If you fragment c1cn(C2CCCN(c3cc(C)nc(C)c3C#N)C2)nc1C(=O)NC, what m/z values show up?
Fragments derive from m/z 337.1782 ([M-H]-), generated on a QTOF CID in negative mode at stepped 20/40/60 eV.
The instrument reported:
**large (over 30%)** 124.0521, 146.0725
**medium (5 to 30%)** 67.0311, 105.0468, 190.0984, 280.1576, 337.1785
**small (up to 5%)** 197.0823
